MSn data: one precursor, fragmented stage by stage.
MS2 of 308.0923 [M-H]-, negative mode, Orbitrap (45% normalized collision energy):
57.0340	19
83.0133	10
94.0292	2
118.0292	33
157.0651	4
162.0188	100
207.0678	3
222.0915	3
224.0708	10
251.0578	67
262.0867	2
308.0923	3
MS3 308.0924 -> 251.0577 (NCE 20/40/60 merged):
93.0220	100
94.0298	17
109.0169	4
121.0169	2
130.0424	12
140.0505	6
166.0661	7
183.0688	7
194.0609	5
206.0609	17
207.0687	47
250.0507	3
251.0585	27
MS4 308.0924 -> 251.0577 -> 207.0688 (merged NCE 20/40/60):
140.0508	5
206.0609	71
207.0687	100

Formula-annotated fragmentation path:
C18H14NO4- -(C3H5O)-> C15H9NO3- -(CO2)-> C14H9NO-
- So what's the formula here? C18H15NO4
- Structure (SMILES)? CC(=O)CC(c1ccccc1)c1c(O)c2ncccc2oc1=O
